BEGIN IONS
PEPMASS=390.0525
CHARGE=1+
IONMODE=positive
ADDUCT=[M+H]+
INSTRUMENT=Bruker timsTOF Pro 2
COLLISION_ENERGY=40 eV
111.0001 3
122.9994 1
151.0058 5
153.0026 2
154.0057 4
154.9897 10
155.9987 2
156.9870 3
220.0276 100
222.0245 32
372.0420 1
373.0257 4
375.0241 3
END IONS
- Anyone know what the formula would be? C17H13Cl2N5O2
- SMILES: Cc1nn(-c2cccc(Cl)c2)nc1C(=O)Nc1ccc(C(N)=O)c(Cl)c1
